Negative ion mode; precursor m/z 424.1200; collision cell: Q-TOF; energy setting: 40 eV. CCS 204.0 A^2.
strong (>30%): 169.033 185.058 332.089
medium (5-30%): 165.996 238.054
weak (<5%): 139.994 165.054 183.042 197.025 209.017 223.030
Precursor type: [M-H]-
Anyone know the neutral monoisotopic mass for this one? 425.1272
Formula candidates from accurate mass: C21H22F3NO3S (+0.1 ppm), C14H26ClF2NO9 (+2.0 ppm), C15H27N3O7S2 (-4.2 ppm), C10H26Cl2FN9O2S (-4.3 ppm), C13H27ClF3N5OS2 (-5.9 ppm); 205 CHNOPSFCl formulas within 10 ppm
Which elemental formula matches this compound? C21H22F3NO3S
Give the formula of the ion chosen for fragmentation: C21H21F3NO3S-
Structure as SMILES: CCS(=O)(=O)c1ccc(C(C)NC(=O)C2(c3ccc(C(F)(F)F)cc3)CC2)cc1
